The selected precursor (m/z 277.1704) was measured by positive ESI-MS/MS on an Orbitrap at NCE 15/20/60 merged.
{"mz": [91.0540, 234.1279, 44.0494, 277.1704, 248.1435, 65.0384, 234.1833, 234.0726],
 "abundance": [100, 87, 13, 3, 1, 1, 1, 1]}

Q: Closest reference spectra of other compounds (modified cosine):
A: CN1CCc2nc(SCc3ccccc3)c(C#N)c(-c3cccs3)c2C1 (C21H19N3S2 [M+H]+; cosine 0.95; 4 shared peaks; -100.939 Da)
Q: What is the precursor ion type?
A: [M+H]+
Q: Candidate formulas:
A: C19H20N2 (+1.7 ppm), C9H18F2N8 (+3.2 ppm), C11H24N4O2S (+4.1 ppm); 7 CHNOPSFCl formulas within 5 ppm
Q: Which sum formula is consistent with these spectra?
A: C19H20N2
Q: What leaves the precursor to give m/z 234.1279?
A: C2H5N
Q: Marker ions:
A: 91.0540 = benzyl/tropylium
Q: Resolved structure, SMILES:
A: CN1CCc2c(c3ccccc3n2Cc2ccccc2)C1
Q: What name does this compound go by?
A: Mebhydrolin
